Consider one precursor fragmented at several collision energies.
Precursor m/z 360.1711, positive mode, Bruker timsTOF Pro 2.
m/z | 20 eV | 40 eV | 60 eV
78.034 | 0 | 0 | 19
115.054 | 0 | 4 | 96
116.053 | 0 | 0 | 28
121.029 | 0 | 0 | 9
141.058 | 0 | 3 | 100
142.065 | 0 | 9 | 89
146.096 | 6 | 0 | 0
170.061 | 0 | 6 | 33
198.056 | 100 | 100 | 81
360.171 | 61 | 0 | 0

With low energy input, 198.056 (C12H8NO2+) is the prominent product ion; with high energy input, 141.058 (C10H7N+) is.
{"adduct": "[M+H]+", "fragments": "198.056 C12H8NO2+, 170.061 C11H8NO+, 142.065 C10H8N+, 141.058 C10H7N+, 115.054 C9H7+, 78.034 C5H4N+", "formula": "C22H21N3O2", "smiles": "NC1CN(C(=O)c2ccc(Oc3cccnc3)cc2)CC1c1ccccc1"}
